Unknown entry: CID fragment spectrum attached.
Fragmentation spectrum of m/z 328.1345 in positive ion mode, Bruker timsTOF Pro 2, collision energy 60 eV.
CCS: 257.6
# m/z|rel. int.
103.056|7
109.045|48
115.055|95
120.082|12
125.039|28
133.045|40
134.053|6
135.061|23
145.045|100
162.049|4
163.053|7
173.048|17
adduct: [M+H]+
neutral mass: 327.1271
precursor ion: C19H19FNO3+
fragments: 145.045 C10H6F+; 115.055 C9H7+; 109.045 C7H6F+
diagnostic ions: 109.045 = fluorobenzyl
formula: C19H18FNO3
rdbe: 11
groups: carboxylic acid; amide; benzene ring; aryl fluoride
smiles: O=C(O)C(Cc1ccccc1)NC(=O)C1CC1c1ccc(F)cc1
name: (2R)-2-{[2-(4-fluorophenyl)cyclopropyl]formamido}-3-phenylpropanoic acid
